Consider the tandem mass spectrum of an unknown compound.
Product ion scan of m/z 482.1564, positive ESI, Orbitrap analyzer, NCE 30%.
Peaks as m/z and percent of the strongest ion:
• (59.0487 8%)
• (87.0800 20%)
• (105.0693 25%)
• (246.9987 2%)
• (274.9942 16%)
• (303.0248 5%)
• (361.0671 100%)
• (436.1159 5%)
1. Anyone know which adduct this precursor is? [M+H]+
2. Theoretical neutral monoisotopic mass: 481.1494
3. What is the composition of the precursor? C25H28N3O3S2+
4. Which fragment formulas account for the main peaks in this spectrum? 436.1159 C23H22N3O2S2+; 361.0671 C17H17N2O3S2+; 303.0248 C14H11N2O2S2+; 274.9942 C12H7N2O2S2+; 105.0693 C8H9+; 87.0800 C5H11O+; 59.0487 C3H7O+
5. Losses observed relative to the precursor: C2H6O (ethanol) to 436.1159
6. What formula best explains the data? C25H27N3O3S2
7. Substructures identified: amide, thioether, benzene ring, thiophene, pyrimidine
8. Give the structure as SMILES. CCOCCCn1c(SCC(=O)NCc2ccc(C)cc2)nc2c(sc3ccccc32)c1=O
